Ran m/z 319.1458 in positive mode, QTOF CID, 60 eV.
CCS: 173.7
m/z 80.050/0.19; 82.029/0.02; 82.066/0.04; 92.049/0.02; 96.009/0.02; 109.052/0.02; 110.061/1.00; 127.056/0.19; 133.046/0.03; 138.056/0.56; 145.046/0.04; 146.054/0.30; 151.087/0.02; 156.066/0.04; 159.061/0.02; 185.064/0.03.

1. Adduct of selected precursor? [M+H]+
2. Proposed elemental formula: C17H19FN2O3
3. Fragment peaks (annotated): 146.054 C10H7F+; 145.046 C10H6F+; 82.066 C5H8N+
4. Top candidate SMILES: CCCc1nc(C(=O)N2CC(O)CC2c2cccc(F)c2)co1
